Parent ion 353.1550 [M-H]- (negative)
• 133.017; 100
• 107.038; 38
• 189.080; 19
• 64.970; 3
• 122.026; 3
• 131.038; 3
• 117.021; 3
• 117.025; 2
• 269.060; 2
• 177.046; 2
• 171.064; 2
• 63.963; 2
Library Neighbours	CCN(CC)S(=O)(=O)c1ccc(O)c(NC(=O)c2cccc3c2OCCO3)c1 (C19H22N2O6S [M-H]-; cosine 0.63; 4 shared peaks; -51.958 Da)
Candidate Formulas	C17H26N2O4S (+2.7 ppm), C13H25F2N4O3P (-2.7 ppm), C17H27ClN4S (-6.3 ppm), C17H23FN2O5 (+9.0 ppm), C13H28ClN4O3P (+9.9 ppm); 62 CHNOPSFCl formulas within 10 ppm
Formula	C17H26N2O4S
Smiles	CCOc1ccc(S(=O)(=O)N(CC)CC)cc1NC(=O)C1CCC1
Instrument	Bruker timsTOF Pro 2
Collision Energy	60 eV
Ccs	185.6
